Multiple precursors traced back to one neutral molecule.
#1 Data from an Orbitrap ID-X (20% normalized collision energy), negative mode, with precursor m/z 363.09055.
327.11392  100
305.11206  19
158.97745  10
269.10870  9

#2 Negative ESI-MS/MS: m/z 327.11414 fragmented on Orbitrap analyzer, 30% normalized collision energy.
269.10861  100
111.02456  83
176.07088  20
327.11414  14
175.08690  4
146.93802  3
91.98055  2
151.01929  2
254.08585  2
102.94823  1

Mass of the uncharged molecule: 328.1211 from 363.09055 as [M+Cl]-, 328.1214 from 327.11414 as [M-H]-.
Formula	C18H17FN2O3
Fragments	from the [M-H]- precursor, 269.10861 C16H14FN2O-, 176.07088 C10H10NO2-, 175.08690 C10H11N2O-
Smiles	CN1C(=O)CCc2cc(NC(=O)COc3ccc(F)cc3)ccc21
